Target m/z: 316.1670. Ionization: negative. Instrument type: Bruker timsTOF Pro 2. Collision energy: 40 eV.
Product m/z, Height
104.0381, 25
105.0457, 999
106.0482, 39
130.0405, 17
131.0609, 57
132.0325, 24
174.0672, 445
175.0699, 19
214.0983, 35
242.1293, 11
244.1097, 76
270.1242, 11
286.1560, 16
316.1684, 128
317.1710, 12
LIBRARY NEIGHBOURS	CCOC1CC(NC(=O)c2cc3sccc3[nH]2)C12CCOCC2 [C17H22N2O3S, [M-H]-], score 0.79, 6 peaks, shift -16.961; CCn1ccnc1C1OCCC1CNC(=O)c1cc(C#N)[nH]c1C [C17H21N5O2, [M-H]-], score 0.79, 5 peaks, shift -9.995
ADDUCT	[M-H]-
FORMULA	C17H23N3O3
PRECURSOR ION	C17H22N3O3-
RDBE	8
SMILES	CCOC1CC(NC(=O)c2cc(C#N)[nH]c2C)C12CCOCC2
